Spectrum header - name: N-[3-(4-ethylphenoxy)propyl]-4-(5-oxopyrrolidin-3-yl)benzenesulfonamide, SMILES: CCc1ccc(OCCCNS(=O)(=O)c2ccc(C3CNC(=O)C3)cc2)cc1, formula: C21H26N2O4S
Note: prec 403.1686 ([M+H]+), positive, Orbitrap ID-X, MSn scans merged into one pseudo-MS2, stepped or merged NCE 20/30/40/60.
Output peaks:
| m/z | 相対強度 |
| :-: | :-: |
| 44.0131 | 173 |
| 77.0385 | 91 |
| 84.0443 | 59 |
| 95.0491 | 63 |
| 103.0541 | 219 |
| 107.0490 | 50 |
| 115.0542 | 133 |
| 116.0620 | 116 |
| 117.0698 | 96 |
| 131.0490 | 430 |
| 132.0807 | 80 |
| 144.0569 | 57 |
| 160.0757 | 40 |
| 161.0835 | 502 |
| 178.0863 | 67 |
| 188.0819 | 240 |
| 224.0377 | 257 |
| 242.0481 | 999 |
| 253.0640 | 513 |
| 281.0956 | 602 |
